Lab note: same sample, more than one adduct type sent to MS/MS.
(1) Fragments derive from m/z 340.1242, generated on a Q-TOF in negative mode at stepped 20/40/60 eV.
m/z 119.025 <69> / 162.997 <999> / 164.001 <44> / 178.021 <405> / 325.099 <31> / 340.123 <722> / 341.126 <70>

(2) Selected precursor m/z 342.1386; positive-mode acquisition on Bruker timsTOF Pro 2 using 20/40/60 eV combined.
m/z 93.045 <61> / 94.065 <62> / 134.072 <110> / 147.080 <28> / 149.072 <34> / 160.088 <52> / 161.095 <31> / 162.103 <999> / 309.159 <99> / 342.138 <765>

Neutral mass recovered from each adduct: 341.1315 from 340.1242 as [M-H]-; 341.1313 from 342.1386 as [M+H]+.
formula: C17H19N5OS
fragments: from the [M+H]+ precursor, 162.103 C9H12N3+; 160.088 C9H10N3+; 149.072 C8H9N2O+; 134.072 C7H8N3+; 93.045 C5H5N2+
smiles: C1(n2c(CSc3nc4ccc(OC)cc4[nH]3)nnc2C2CC2)CC1
